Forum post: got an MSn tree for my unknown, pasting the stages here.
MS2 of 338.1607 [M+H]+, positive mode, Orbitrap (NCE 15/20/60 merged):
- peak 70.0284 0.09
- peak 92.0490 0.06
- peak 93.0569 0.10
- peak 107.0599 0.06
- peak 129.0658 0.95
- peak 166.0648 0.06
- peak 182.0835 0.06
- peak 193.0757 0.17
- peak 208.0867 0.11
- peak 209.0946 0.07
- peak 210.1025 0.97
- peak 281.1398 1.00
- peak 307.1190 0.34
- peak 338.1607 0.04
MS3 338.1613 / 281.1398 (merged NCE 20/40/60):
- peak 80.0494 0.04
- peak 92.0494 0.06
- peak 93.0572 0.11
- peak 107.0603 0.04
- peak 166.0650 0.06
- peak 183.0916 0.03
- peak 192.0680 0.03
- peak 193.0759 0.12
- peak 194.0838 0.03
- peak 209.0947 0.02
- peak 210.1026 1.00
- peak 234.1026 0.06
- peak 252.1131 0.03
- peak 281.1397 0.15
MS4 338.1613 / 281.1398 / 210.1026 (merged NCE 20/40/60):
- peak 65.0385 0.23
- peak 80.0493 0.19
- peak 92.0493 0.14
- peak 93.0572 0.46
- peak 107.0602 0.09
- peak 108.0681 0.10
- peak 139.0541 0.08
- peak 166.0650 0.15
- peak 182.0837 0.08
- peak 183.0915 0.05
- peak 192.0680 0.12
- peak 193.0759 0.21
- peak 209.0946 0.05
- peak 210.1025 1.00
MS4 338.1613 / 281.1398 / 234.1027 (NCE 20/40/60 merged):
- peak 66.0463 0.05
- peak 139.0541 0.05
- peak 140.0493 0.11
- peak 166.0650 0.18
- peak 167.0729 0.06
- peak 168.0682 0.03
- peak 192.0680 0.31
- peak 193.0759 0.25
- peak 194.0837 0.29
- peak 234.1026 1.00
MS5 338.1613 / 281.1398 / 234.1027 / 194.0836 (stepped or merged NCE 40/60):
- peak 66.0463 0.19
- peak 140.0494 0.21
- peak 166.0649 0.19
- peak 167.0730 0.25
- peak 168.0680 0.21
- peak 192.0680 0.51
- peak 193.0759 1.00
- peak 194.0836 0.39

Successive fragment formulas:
C18H20N5O2+, minus C2H3NO gives C16H17N4O+, minus C3H5NO gives C13H12N3+
C18H20N5O2+, minus C2H3NO gives C16H17N4O+, minus CH5NO gives C15H12N3+, minus C2H2N gives C13H10N2+
formula	C18H19N5O2
smiles	CNC(=O)NCCC(=O)Nc1ccc(-n2ncc3ccccc32)cc1
